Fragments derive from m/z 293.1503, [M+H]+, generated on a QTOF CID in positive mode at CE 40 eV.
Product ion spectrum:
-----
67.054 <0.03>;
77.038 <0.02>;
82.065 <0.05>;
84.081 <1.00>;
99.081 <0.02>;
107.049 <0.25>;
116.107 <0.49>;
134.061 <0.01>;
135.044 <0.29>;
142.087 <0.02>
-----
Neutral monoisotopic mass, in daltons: 292.1423. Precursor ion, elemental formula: C15H21N2O4+. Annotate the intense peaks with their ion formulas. 135.044 C8H7O2+; 116.107 C6H14NO+; 84.081 C5H10N+. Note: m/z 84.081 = C5H10N+. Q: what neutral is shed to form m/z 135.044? C7H14N2O2. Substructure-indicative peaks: 77.038 = phenyl. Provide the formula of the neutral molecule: C15H20N2O4. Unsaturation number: 7. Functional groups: carboxylic acid, methoxy, urea, benzene ring, pyrrolidine. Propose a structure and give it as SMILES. COCC1CCN(C(=O)NCc2ccc(C(=O)O)cc2)C1.
